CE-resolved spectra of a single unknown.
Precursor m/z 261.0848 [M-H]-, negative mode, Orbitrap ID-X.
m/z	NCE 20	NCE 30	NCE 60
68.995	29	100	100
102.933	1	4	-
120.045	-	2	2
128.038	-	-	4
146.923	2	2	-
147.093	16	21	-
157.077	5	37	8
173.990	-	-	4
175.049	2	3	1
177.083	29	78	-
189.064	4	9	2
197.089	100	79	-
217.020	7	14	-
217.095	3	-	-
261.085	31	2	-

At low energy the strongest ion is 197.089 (C10H11F2N2-), but at high energy 68.995 (CF3-) outgrows it.
Fragments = 197.089 C10H11F2N2-; 177.083 C10H10FN2-; 157.077 C10H9N2-; 147.093 C9H11N2-; 68.995 CF3-
Formula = C11H13F3N2O2
Smiles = CCC(C(=O)O)n1nc(C(F)(F)F)c2c1CCC2
